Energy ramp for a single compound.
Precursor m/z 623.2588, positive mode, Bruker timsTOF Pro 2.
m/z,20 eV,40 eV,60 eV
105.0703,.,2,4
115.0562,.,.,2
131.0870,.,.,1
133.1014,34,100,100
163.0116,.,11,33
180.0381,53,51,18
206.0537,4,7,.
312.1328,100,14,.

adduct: [2M+H]+
fragments: 180.0381 C5H5F3N3O+, 163.0116 C5H2F3N2O+, 133.1014 C10H13+
formula: C15H16F3N3O
smiles: c1ccc(C(C)NC(=O)c2nc[nH]c2C(F)(F)F)c(C)c1C
